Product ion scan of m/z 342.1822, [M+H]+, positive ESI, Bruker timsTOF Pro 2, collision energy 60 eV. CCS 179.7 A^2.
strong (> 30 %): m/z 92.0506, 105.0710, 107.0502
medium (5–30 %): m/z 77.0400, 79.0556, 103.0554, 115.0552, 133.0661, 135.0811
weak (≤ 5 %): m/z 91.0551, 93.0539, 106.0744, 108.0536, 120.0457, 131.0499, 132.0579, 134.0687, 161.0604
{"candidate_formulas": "C13H29Cl2N5O (0.0 ppm), C19H23N3O3 (+2.9 ppm), C11H27N5O5S (+4.8 ppm), C14H29F2N3S2 (-6.4 ppm); 41 CHNOPSFCl formulas within 10 ppm", "formula": "C19H23N3O3", "precursor_ion": "C19H24N3O3+", "fragments": "107.0502 C7H7O+, 105.0710 C8H9+, 92.0506 C6H6N+", "groups": "amide, benzene ring, pyridine", "smiles": "CCOc1ccc(CC(CNC(=O)c2cccc(C)n2)C(N)=O)cc1"}
